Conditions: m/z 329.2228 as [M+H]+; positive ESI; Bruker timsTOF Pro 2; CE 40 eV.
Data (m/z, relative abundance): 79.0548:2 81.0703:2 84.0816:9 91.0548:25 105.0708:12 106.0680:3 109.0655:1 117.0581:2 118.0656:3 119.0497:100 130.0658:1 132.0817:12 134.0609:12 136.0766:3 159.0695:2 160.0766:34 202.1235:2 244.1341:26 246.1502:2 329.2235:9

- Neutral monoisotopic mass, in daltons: 328.2151
- For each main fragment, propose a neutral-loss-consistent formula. 244.1341 C15H18NO2+; 160.0766 C10H10NO+; 119.0497 C8H7O+
- Deduce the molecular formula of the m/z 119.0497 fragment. C8H7O+
- Mass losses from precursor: C5H11N (piperidine) to 244.1341
- What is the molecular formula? C20H28N2O2
- Degrees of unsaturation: 8
- functional_groups: amide; tertiary amine; benzene ring; piperidine
- Structural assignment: O=C(NC1COCC1C1CC1)c1cccc(CN2CCCCC2)c1
- Putative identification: N-(4-cyclopropyloxolan-3-yl)-3-[(piperidin-1-yl)methyl]benzamide
